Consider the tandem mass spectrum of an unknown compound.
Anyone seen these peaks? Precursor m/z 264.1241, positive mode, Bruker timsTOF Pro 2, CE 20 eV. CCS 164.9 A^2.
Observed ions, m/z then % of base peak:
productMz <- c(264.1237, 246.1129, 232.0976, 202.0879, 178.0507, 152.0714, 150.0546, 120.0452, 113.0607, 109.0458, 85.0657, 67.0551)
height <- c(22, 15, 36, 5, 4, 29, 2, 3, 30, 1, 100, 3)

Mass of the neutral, [M+H]+ basis: 264.1241 - 1.0073 = 263.1168 Da
Entry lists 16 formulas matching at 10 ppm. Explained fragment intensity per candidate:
C7H17N7O2S +1.4 ppm, 97%
C14H17NO4 +4.0 ppm, 99%
C9H18ClN5O2 +7.3 ppm, 86%
C8H18N5O3P +8.0 ppm, 98%
C7H14FN7O3 +9.9 ppm, 99%
Tie-break: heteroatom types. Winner C14H17NO4 (+4.0 ppm, RDBE 7); runner-up C7H14FN7O3 needs more element kinds.
Identify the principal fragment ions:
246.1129 C14H16NO3+, loss of water (H2O)
232.0976 C13H14NO3+, loss of methanol (CH4O)
202.0879 C12H12NO2+, loss of C2H6O2
178.0507 C9H8NO3+, loss of C5H10O
152.0714 C8H10NO2+, loss of C6H8O2
113.0607 C6H9O2+, loss of C8H9NO2
85.0657 C5H9O+, loss of C9H9NO3
Taken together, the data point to methyl 3-(oxane-4-amido)benzoate (C14H17NO4; COC(=O)c1cccc(NC(=O)C2CCOCC2)c1).
